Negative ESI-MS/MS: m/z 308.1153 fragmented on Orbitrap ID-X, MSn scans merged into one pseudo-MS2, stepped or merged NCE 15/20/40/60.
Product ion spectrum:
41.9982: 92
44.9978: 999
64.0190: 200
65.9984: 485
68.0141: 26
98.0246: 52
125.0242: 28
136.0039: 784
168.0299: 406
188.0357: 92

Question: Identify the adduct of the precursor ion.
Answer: [M+HCOO]-
Question: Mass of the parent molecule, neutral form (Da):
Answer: 263.1169
Question: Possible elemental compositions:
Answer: C15H13N5 (0.0 ppm), C7H14F5N5 (+0.6 ppm), C11H18FNO5 (+0.7 ppm), C12H22FNS2 (-2.6 ppm); 6 CHNOPSFCl formulas within 5 ppm
Question: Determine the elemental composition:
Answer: C11H18FNO5
Question: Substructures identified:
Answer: ester; ketone; methoxy; carbamate
Question: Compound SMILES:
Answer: O=C(CC(NC(=O)OC(C)(C)C)C(=O)CF)OC
Question: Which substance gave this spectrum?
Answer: Boc-D-FMK
